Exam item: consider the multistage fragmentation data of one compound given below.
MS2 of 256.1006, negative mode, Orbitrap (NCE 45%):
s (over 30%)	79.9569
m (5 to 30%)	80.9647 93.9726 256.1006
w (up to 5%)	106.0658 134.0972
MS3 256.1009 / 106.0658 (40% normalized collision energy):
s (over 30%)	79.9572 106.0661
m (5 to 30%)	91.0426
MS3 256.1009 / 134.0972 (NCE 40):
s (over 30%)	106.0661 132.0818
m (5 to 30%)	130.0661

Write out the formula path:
C12H18NO3S-, minus C5H10O3S gives C7H8N-
C12H18NO3S-, minus C3H6O3S gives C9H12N-
Adduct	[M-H]-
Formula	C12H19NO3S
Smiles	c1cc(C)cc(N(CC)CCCS(=O)(=O)O)c1
